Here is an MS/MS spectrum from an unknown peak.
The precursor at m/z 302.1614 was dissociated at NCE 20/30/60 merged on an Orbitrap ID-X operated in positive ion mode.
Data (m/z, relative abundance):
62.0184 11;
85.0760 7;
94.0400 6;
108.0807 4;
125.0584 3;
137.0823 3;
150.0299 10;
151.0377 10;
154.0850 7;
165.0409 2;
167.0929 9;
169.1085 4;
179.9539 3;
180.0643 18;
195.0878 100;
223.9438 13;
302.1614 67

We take [M+H]+, so the intact neutral weighs 302.1614 - 1.0073 = 301.1541 Da.
Note: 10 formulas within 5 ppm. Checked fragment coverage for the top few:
C15H19N5O2 +0.8 ppm, 87%
C15H27NOS2 +2.4 ppm, 55%
C12H20FN5O3 -3.0 ppm, 81%
C10H20ClN9 +3.7 ppm, 14%
C13H24N3O3P -4.7 ppm, 14%
Looks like C15H19N5O2 is the answer: fragments fit, +0.8 ppm, RDBE 9.
Taking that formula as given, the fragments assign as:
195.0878 C8H11N4O2+, loss of C7H9N
180.0643 C7H8N4O2+, loss of C8H12N
167.0929 C7H11N4O+, loss of C8H9NO
151.0377 C6H5N3O2+, loss of C9H15N2
150.0299 C6H4N3O2+, loss of C9H16N2
Parts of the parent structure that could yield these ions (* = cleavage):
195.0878 *C(=O)Nc1cnc(OC)nc1N(C)C
167.0929 *Nc1cnc(OC)nc1N(C)C
151.0377 *C(=O)Nc1cnc(OC)nc1*
150.0299 *C(=O)Nc1cnc(OC)nc1*
Hence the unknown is COc1ncc(NC(=O)Nc2cccc(C)c2)c(N(C)C)n1, corresponding to C15H19N5O2.
